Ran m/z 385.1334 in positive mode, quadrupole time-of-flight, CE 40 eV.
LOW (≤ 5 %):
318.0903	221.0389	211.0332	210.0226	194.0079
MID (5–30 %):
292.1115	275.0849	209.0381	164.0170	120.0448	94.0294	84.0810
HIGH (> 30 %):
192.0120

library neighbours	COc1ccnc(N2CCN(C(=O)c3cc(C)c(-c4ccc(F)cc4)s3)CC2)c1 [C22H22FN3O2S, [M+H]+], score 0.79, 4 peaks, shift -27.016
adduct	[M+H]+
formula	C19H20N4O3S
smiles	C1CC(NC(=O)c2ccc[nH]2)CCN1C(=O)c1csc(-c2ccc(C)o2)n1
name	N-{1-[2-(5-methylfuran-2-yl)-1,3-thiazole-4-carbonyl]piperidin-4-yl}-1H-pyrrole-2-carboxamide
